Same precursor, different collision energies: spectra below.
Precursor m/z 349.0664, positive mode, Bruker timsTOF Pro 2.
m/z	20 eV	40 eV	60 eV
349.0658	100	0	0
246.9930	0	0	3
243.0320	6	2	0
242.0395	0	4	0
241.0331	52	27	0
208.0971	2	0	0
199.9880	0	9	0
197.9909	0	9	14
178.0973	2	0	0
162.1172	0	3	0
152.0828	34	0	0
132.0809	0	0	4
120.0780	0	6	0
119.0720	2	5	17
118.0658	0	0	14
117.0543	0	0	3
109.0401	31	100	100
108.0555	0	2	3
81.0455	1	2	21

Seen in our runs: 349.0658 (C15H18BrN4O+) tops the low-energy scan, 109.0401 (C5H5N2O+) tops the high-energy scan.
{"adduct": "[M+H]+", "fragments": "241.0331 C10H14BrN2+, 197.9909 C8H9BrN+, 152.0828 C7H10N3O+, 119.0720 C8H9N+, 118.0658 C8H8N+, 109.0401 C5H5N2O+, 81.0455 C4H5N2+", "formula": "C15H17BrN4O", "smiles": "Cc1nc(C(=O)N2CCN(c3cccc(Br)c3)CC2)c[nH]1", "name": "1-(3-bromophenyl)-4-(2-methyl-1H-imidazole-4-carbonyl)piperazine"}
